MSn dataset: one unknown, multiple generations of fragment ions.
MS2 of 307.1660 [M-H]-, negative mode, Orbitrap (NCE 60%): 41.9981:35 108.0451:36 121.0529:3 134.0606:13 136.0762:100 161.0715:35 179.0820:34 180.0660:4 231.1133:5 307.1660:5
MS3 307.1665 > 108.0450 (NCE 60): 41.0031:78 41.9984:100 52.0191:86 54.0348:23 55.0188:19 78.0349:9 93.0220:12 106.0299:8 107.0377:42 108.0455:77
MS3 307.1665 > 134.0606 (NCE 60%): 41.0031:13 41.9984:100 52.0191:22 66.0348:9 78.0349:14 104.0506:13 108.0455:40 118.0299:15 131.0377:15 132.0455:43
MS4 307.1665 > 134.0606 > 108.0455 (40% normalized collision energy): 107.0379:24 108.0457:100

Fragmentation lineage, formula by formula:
C16H23N2O4- -(C10H17NO3)-> C6H6NO-
C16H23N2O4- -(C8H15NO3)-> C8H8NO- -(C2H2)-> C6H6NO-
{"formula": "C16H24N2O4", "smiles": "CCc1[nH]c(=O)c(C(=O)NC2(CCO)CCOCC2)cc1C"}
